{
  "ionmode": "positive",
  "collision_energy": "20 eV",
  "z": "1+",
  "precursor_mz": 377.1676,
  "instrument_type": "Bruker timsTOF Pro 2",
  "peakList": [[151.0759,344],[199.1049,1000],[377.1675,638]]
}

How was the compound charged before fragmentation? [M+H]+. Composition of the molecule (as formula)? C20H22F2N2O3. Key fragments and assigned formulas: 199.1049 C10H13F2N2+. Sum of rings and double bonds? 10. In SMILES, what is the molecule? COc1cccc(OC)c1CC(=O)N1CCN(c2c(F)cccc2F)CC1.
